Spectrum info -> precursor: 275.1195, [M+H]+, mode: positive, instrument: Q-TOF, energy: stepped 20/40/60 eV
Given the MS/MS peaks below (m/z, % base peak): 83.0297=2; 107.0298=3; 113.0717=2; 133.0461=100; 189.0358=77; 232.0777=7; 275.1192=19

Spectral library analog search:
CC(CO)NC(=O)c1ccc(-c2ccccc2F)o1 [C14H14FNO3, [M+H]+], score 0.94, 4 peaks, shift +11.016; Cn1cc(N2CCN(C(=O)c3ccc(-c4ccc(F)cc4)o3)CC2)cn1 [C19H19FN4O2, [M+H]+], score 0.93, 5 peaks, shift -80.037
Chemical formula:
C15H15FN2O2
Precursor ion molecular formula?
C15H16FN2O2+
Ring/double-bond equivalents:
9
Write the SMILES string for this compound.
O=C(c1ccc(-c2ccc(F)cc2)o1)N1CCNCC1
